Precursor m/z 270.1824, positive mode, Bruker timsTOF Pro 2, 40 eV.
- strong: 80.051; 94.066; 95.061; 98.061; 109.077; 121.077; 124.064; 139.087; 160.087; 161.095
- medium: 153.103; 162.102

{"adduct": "[M+H]+", "neutral_mass": "269.1739", "candidate_formulas": "C10H24FN3O4 (+0.1 ppm), C13H23N3O3 (+4.4 ppm), C11H20FN7 (-4.8 ppm), C13H23F4N (-5.7 ppm), C8H21F2N7O (-9.1 ppm); 8 CHNOPSFCl formulas within 10 ppm", "formula": "C13H23N3O3", "fragments": "121.077 C7H9N2+, 98.061 C5H8NO+, 95.061 C5H7N2+", "smiles": "COC(CN1CCOC(C)(c2cnn(C)c2)C1)OC"}
